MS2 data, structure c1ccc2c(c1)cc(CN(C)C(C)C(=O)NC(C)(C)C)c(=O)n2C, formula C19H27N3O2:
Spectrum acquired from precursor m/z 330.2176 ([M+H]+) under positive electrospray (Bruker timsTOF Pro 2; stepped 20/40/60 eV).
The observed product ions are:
(103.055 4) / (115.055 4) / (128.051 3) C9H6N+ / (143.073 4) C10H9N+ / (144.081 59) C10H10N+ / (172.077 100) C11H10NO+ / (229.134 22) C14H17N2O+ / (330.218 27) C19H28N3O2+
